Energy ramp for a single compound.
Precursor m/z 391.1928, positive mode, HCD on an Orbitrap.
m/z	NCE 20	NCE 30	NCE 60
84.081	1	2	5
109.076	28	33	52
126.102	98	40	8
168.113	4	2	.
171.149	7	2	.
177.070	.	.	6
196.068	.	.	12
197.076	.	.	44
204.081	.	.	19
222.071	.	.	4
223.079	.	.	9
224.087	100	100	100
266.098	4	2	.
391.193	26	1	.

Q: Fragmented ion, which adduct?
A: [M+H]+
Q: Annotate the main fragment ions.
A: 224.087 C15H11FN+, 204.081 C15H10N+, 126.102 C6H12N3+, 109.076 C6H9N2+
Q: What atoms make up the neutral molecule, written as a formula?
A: C23H23FN4O
Q: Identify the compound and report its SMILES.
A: Cn1cc(CCNC(=O)CCc2c(-c3ccccc3)[nH]c3ccc(F)cc23)cn1
